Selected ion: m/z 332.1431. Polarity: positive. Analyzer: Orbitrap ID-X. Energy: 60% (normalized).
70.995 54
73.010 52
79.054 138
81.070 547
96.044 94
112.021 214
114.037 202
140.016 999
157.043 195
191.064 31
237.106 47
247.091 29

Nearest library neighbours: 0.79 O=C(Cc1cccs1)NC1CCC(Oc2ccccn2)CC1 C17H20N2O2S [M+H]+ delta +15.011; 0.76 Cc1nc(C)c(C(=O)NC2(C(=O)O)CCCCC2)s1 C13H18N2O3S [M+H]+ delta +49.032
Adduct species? [M+H]+
Formulas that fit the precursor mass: C9H23ClFN7OS (+0.3 ppm), C17H21N3O2S (+1.1 ppm), C14H19F6NO (-3.8 ppm); 25 CHNOPSFCl formulas within 5 ppm
What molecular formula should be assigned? C17H21N3O2S
Deduce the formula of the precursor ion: C17H22N3O2S+
Write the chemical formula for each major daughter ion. 140.016 C6H6NOS+, 112.021 C5H6NS+, 81.070 C6H9+
Substructures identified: amide; pyridine; thiazole
Molecular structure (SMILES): Cc1nc(C)c(C(=O)NC2CCC(Oc3ccccn3)CC2)s1
